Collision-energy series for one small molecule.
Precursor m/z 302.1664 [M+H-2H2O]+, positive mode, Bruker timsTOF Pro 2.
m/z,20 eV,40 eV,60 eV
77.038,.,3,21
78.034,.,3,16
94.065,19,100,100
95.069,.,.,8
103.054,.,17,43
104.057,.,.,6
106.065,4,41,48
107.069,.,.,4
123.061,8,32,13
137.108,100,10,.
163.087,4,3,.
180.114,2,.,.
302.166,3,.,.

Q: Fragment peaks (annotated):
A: 106.065 C7H8N+, 103.054 C8H7+, 94.065 C6H8N+, 78.034 C5H4N+, 77.038 C6H5+
Q: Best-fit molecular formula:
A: C20H23N3O2
Q: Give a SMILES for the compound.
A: O=C(c1c[nH]nc1C1CCOC1)N1Cc2ccccc2C2(CCC2)C1
